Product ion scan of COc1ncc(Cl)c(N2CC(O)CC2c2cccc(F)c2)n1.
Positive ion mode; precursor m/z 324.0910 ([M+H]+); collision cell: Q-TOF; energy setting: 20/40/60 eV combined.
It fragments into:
strong (>30%): 324.092 202.038
medium (5-30%): 146.053 306.081 173.036 145.017 144.009 160.028
